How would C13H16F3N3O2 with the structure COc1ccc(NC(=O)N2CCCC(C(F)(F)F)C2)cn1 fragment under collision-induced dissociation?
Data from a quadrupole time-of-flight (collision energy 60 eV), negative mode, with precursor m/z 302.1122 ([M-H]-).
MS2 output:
Tall: 108.033,135.020
Medium: 107.025,119.025,147.056,173.071,243.073
Short: 118.029
CCS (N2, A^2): 167.7
